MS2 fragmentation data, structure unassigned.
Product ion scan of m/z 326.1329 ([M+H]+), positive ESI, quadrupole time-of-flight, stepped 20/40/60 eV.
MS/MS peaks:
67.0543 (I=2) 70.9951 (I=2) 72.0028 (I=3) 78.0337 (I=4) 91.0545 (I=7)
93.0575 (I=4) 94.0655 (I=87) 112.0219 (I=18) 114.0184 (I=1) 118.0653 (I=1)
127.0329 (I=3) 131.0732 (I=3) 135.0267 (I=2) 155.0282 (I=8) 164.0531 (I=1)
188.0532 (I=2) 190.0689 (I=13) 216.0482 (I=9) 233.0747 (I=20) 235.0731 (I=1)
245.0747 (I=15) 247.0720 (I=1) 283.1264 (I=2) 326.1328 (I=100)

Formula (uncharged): C18H19N3OS. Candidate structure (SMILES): Cc1nc(Cc2ccccc2)sc1C(=O)NCc1ccn(C)c1.
